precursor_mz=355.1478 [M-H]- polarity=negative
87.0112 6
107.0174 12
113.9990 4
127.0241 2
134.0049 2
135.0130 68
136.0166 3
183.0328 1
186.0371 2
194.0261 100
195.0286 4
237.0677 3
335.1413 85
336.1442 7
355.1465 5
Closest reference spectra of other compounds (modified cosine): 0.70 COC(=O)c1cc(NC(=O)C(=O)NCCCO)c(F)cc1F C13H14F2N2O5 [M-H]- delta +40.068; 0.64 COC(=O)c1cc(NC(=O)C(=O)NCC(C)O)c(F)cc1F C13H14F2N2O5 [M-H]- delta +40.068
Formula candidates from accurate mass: C17H22F2N2O4 (+0.9 ppm), C12H26ClFN6OS (-3.0 ppm), C20H21F5 (-3.6 ppm); 68 CHNOPSFCl formulas within 10 ppm
Formula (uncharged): C17H22F2N2O4
Annotate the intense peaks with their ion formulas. 335.1413 C17H20FN2O4-, 194.0261 C9H5FNO3-, 135.0130 C7H2FNO-, 107.0174 C6H2FN-
Neutral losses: FH (hydrogen fluoride) to 335.1413
IHD? 7
What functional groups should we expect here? ester, amide, methoxy, benzene ring, aryl fluoride
Propose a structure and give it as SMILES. COC(=O)c1cc(NC(=O)C(C)NC(=O)CC(C)(C)C)c(F)cc1F
Which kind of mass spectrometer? Bruker timsTOF Pro 2
Energy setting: stepped 20/40/60 eV
Collision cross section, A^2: 191.5
